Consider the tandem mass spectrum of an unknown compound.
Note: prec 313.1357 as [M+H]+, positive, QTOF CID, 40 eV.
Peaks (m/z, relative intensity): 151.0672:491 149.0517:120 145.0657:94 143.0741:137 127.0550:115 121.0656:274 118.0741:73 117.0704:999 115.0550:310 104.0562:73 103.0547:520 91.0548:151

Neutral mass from [M+H]+: 313.1357 - 1.0073 = 312.1284 Da.
formula_candidates=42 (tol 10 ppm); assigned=C18H17FN2O2; error=+3.3 ppm; rdbe=11
Formulas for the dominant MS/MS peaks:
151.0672 C8H8FN2+, loss of C10H10O2
149.0517 C8H6FN2+, loss of C10H12O2
117.0704 C9H9+, loss of C9H9FN2O2
103.0547 C8H7+, loss of C10H11FN2O2
Fragment-to-structure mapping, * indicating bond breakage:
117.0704 *CC(*)Cc1ccccc1
103.0547 *C(*)Cc1ccccc1
Formula C18H17FN2O2 - structure Cc1ccc(-c2noc(CC(O)Cc3ccccc3)n2)c(F)c1.
